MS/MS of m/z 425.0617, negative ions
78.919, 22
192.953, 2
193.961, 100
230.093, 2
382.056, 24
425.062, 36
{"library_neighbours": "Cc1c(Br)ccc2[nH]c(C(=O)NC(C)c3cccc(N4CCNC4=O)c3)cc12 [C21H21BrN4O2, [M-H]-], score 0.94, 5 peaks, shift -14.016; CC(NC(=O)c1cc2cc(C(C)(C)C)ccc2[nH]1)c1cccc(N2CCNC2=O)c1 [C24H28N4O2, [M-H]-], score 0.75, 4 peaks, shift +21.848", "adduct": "[M-H]-", "formula": "C20H19BrN4O2", "fragments": "382.056 C19H17BrN3O-, 193.961 C8H5BrN-, 78.919 Br-", "diagnostic_ions": "78.919 = bromide", "smiles": "CC(NC(=O)c1cc2cc(Br)ccc2[nH]1)c1cccc(N2CCNC2=O)c1", "name": "5-bromo-N-{1-[3-(2-oxoimidazolidin-1-yl)phenyl]ethyl}-1H-indole-2-carboxamide", "instrument": "Bruker timsTOF Pro 2", "collision_energy": "40 eV", "ccs": "191.1"}
